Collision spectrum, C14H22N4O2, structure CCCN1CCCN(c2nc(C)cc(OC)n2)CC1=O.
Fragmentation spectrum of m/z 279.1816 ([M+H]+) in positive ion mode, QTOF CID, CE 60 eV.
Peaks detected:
69.0457 [7]
81.0455 [8]
83.0246 [20]
83.0613 [26]
84.0452 [21]
86.0971 [12]
93.0454 [30]
95.0607 [12]
98.0968 [8]
107.0612 [12]
123.0557 [100]
150.0668 [21]
151.0742 [14]
152.0825 [20]
154.0983 [7]
166.0981 [54]
